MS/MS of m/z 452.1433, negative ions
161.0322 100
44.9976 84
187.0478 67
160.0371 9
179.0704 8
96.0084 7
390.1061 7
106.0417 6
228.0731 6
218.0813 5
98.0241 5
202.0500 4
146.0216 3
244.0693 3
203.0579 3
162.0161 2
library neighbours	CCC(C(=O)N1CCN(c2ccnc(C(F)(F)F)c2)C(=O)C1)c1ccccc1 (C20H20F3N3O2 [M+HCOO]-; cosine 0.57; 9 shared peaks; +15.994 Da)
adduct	[M+HCOO]-
candidate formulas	C16H19F2N9S (-0.3 ppm), C20H20F3N3O3 (-1.4 ppm), C16H27FN3O4PS (+1.7 ppm), C12H22ClF4N7O2 (-2.1 ppm), C13H17F4N9O2 (+2.4 ppm); 74 CHNOPSFCl formulas within 5 ppm
formula	C20H20F3N3O3
precursor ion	C21H21F3N3O5-
fragments	390.1061 C19H15F3N3O3-, 218.0813 C12H12NO3-, 202.0500 C11H8NO3-, 98.0241 C4H4NO2-
rdbe	11
smiles	COc1ccc(CCC(=O)N2CCN(c3ccnc(C(F)(F)F)c3)C(=O)C2)cc1
instrument	Orbitrap ID-X
collision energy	NCE 60
